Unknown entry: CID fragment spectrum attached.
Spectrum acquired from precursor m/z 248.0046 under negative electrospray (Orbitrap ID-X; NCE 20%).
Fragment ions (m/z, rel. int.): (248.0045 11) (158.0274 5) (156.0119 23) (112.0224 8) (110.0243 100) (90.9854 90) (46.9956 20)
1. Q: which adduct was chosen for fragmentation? [M-H]-
2. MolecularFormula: C8H11NO4S2
3. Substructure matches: carboxylic acid, amide, thioether
4. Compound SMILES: O=C(O)CSCC(=O)NC1CCSC1=O
5. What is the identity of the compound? Erdosteine
